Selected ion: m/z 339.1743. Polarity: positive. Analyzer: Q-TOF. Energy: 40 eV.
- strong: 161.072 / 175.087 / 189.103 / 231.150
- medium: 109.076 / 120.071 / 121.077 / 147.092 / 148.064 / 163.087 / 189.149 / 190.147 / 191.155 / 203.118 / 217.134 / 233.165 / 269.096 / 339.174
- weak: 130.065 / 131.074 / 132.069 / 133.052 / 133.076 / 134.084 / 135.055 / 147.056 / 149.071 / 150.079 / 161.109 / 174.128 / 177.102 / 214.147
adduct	[M+H]+
candidate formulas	C25H22O (-0.1 ppm), C10H26N8OS2 (-0.2 ppm), C17H26N2O3S (+1.8 ppm), C14H30N2O3S2 (-8.2 ppm), C14H22N6O4 (-9.6 ppm); 43 CHNOPSFCl formulas within 10 ppm
formula	C17H26N2O3S
groups	amide, sulfone, aniline nitrogen, benzene ring
smiles	CCCS(=O)(=O)CC(=O)Nc1cccc(N2CCCCCC2)c1
